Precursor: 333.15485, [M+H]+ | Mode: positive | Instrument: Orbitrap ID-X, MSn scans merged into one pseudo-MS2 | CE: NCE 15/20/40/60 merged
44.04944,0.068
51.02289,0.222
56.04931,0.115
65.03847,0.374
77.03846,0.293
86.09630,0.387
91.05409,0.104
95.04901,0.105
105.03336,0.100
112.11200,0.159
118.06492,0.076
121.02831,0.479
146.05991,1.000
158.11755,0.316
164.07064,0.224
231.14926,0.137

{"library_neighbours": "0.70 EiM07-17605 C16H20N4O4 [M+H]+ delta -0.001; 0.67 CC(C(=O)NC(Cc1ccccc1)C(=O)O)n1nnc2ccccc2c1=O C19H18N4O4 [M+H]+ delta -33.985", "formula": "C16H20N4O4", "fragments": "121.02831 C7H5O2+, 86.09630 C5H12N+, 65.03847 C5H5+", "rdbe": "9", "smiles": "CC(C)CC(NC(=O)C(C)n1nnc2ccccc2c1=O)C(=O)O"}
